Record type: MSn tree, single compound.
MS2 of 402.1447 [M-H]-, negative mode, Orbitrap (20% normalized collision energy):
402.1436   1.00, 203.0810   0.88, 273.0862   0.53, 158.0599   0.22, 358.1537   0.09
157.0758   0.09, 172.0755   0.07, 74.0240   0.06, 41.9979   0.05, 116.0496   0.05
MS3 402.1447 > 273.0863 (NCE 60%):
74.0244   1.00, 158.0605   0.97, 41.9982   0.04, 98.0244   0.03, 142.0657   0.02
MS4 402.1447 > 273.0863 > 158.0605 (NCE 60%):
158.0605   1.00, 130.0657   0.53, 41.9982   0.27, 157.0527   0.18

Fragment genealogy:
C23H20N3O4- -(C9H7N)-> C14H13N2O4- -(C4H5NO3)-> C10H8NO-
What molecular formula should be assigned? C23H21N3O4. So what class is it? Organic acids and derivatives > Carboxylic acids and derivatives. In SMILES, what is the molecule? OC(=O)C(Cc1c[nH]c2ccccc12)NC(=O)Cn1c(=O)cc(C)c2ccccc21.
